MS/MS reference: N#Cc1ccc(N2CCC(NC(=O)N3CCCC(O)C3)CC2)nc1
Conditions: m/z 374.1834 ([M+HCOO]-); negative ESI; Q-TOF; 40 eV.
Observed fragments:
#Mass	rel. int.
227.093	100
328.179	23
98.061	17
118.041	11
171.068	9
100.076	8
201.115	8
310.169	7
146.035	4
96.045	4
82.066	4
184.088	3
